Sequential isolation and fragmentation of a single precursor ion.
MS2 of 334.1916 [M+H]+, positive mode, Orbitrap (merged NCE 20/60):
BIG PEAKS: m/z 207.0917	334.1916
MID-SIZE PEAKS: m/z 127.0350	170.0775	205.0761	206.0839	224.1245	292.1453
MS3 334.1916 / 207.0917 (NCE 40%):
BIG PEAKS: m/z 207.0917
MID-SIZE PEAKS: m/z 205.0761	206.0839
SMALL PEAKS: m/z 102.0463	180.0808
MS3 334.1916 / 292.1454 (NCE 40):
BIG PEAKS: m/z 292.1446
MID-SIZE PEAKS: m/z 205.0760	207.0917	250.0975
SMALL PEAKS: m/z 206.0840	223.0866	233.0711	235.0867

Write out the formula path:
C21H24N3O+, minus C7H13NO gives C14H11N2+
C21H24N3O+, minus C3H6 gives C18H18N3O+
{"formula": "C21H23N3O", "smiles": "CCCN(CCC)C(=O)c1cc(-c2ccccn2)nc2ccccc12"}
